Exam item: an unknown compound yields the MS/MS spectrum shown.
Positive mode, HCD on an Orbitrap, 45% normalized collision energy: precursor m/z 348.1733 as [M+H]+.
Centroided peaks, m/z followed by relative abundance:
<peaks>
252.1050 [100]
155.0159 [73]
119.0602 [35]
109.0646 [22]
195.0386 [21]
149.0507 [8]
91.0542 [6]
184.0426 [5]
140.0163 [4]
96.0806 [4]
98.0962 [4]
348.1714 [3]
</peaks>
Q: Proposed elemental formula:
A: C18H25N3O2S
Q: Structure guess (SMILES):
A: CCc1nccn1CC1CCN(S(=O)(=O)c2ccc(C)cc2)CC1
